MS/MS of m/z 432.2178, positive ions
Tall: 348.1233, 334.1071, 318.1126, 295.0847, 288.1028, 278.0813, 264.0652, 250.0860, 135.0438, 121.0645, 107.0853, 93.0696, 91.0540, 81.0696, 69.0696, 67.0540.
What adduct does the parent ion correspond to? [M+H-H2O]+
Which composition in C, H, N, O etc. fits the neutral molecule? C27H31NO5
What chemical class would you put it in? Organoheterocyclic compounds > Quinolines and derivatives > Phenylquinolines
SMILES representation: COc1ccc(C2(O)c3c(ccc4c3OC(C)(CCC=C(C)C)C=C4)NC(=O)C2OC)cc1
MS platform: Orbitrap ID-X
Which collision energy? NCE 60%
